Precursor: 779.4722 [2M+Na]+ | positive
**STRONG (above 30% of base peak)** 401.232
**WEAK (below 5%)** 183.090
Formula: C23H30N4O
Fragments: 401.232 C23H30N4NaO+
Smiles: Cc1ccccc1CN1CCN(C(=O)CN(Cc2ccccn2)C2CC2)CC1
Instrument: Bruker timsTOF Pro 2
Collision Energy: 60 eV
Ccs: 286.8
